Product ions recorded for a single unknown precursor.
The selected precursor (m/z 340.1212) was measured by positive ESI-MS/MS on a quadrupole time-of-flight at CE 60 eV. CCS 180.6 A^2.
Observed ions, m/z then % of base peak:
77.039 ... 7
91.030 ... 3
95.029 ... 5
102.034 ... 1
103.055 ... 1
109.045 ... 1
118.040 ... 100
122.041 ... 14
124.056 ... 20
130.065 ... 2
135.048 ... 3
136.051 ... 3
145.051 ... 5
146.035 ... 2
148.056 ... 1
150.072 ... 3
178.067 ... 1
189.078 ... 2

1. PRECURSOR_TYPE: [M+H]+
2. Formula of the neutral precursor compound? C17H14FN5O2
3. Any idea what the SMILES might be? c1ccc(F)c(N2CCC(NC(=O)c3ccc4nc[nH]c4n3)C2=O)c1
4. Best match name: N-[1-(2-fluorophenyl)-2-oxopyrrolidin-3-yl]-3H-imidazo[4,5-b]pyridine-5-carboxamide
